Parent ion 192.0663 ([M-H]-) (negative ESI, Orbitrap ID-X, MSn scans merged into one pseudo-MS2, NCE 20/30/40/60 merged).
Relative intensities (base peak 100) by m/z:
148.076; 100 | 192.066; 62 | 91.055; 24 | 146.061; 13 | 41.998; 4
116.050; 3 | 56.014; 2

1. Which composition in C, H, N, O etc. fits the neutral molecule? C10H11NO3
2. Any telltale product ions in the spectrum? 41.998 = cyanate
3. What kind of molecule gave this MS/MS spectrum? Carboxylic acids and derivatives
4. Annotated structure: Cc1cccc(C(=O)NCC(=O)O)c1
5. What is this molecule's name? 3-Methylhippuric acid
